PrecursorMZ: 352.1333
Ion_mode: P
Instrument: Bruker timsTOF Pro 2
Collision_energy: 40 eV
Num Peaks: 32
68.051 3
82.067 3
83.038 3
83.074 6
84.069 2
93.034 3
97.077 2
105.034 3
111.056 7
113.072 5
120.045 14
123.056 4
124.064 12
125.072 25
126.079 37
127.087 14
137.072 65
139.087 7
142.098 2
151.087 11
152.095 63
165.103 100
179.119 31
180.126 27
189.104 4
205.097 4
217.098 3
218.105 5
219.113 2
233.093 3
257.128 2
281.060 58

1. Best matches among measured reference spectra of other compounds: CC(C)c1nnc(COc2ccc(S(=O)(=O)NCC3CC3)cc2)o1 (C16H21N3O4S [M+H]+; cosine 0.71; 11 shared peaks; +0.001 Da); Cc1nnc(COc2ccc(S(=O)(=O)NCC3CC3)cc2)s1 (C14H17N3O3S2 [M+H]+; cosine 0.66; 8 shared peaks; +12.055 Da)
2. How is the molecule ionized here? [M+H]+
3. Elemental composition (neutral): C16H21N3O4S
4. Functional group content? sulfonamide; benzene ring
5. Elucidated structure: c1ccc(OCc2nnc(C(C)C)o2)c(S(=O)(=O)NCC2CC2)c1
